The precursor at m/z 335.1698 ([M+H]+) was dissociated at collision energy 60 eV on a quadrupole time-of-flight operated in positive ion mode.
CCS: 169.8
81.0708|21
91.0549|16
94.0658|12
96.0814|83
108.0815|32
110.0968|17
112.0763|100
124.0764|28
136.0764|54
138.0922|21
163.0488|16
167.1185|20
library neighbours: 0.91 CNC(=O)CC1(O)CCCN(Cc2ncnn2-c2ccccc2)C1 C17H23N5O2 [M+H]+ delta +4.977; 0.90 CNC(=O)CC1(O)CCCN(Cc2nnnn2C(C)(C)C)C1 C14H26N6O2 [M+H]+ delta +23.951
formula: C14H21F3N4O2
fragments: 112.0763 C6H10NO+, 96.0814 C6H10N+, 81.0708 C6H9+
smiles: CNC(=O)CC1(O)CCCN(Cc2nccn2CC(F)(F)F)C1
